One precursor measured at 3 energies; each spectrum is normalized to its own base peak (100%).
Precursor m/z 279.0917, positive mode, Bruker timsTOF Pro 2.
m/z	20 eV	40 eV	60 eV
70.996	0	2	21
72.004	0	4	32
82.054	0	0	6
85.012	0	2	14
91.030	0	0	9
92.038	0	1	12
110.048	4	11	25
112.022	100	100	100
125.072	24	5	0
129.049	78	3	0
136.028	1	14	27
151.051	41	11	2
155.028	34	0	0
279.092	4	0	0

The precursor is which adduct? [M+H]+. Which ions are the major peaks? 155.028 C6H7N2OS+, 151.051 C7H7N2O2+, 136.028 C6H4N2O2+, 129.049 C5H9N2S+, 125.072 C6H9N2O+, 112.022 C5H6NS+, 110.048 C5H6N2O+, 92.038 C5H4N2+. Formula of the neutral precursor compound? C12H14N4O2S. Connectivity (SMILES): COc1ncccc1NC(=O)NCc1nc(C)cs1.
